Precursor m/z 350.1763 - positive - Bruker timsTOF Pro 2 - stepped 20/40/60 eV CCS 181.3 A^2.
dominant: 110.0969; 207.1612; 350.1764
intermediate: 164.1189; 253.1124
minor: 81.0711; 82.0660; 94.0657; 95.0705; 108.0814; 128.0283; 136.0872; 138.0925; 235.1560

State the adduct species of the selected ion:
[M+H]+
Molecular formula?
C15H23N7OS
Top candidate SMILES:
Cc1nc(C)n(CC2CCCN(CC(=O)Nc3nnc(C)s3)C2)n1
Name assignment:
2-{3-[(3,5-dimethyl-1H-1,2,4-triazol-1-yl)methyl]piperidin-1-yl}-N-(5-methyl-1,3,4-thiadiazol-2-yl)acetamide
